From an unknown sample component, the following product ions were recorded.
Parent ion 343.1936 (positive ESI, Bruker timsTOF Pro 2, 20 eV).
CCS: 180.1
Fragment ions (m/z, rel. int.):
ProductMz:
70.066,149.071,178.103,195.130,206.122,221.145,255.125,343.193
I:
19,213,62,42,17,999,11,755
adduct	[M+H]+
neutral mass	342.1856
precursor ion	C19H24FN4O+
fragments	221.145 C13H18FN2+; 178.103 C11H13FN+; 149.071 C8H9N2O+
formula	C19H23FN4O
rdbe	10
groups	amide; tertiary amine; aniline nitrogen; benzene ring; pyridine; piperazine; aryl fluoride
smiles	CC(NC(=O)c1ccccn1)c1cc(F)ccc1N1CCN(C)CC1
